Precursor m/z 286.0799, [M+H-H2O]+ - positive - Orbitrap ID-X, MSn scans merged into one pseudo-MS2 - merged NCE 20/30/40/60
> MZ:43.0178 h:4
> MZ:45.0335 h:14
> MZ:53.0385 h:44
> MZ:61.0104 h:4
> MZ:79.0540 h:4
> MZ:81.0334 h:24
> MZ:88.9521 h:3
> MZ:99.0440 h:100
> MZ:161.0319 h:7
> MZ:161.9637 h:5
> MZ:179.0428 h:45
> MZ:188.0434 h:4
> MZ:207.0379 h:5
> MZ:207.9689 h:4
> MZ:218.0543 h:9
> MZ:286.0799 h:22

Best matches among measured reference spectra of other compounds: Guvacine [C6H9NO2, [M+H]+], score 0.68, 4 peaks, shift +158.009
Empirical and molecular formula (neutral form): C12H12F3N3O3
Write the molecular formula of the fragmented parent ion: C12H11F3N3O2+
Key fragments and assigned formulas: 218.0543 C8H7F3N3O+; 99.0440 C5H7O2+; 81.0334 C5H5O+; 53.0385 C4H5+; 45.0335 C2H5O+
Structural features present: carboxylic acid; amide; pyrimidine; trifluoromethyl
Canonical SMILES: C(=O)(O)C1(CNC(=O)c2nc(C)cc(C(F)(F)F)n2)CC1
